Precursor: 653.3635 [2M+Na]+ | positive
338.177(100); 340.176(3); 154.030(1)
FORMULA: C16H29NO3S
FRAGMENTS: 338.177 C16H29NNaO3S+
GROUPS: amide, sulfone
NAME: 4-butyl-N-[2-(1,1-dioxo-1lambda6-thietan-3-yl)ethyl]cyclohexane-1-carboxamide
SMILES: CCCCC1CCC(C(=O)NCCC2CS(=O)(=O)C2)CC1
INSTRUMENT: Bruker timsTOF Pro 2
COLLISION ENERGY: 60 eV
CCS: 257.1
